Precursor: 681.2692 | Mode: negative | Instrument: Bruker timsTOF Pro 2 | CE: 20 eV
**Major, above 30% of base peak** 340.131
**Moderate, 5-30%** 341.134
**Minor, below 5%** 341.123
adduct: [2M-H]-
neutral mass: 341.1376
formula: C18H19N3O4
rdbe: 11
